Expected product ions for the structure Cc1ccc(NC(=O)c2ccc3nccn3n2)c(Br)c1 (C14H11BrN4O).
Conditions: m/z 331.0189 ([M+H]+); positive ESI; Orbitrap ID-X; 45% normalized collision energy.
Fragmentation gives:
≤ 5 %: 57.070,105.057 [C7H7N+],133.052 | 5–30 %: 119.048 [C6H5N3+],211.971 [C8H7BrNO+],331.018 [C14H12BrN4O+] | > 30 %: 120.055 [C6H6N3+],183.976 [C7H7BrN+]
